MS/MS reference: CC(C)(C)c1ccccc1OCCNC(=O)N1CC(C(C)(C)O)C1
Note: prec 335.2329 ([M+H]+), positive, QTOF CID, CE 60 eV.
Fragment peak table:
# BIG PEAKS (>30%)
99.0559
# MID-SIZE PEAKS (5-30%)
67.0544, 69.0696, 71.0493, 77.0384, 79.0543, 81.0578, 81.0699, 87.0550, 95.0496, 110.0604
# SMALL PEAKS (<5%)
65.0384, 80.0488, 82.0659, 96.0813, 112.0756
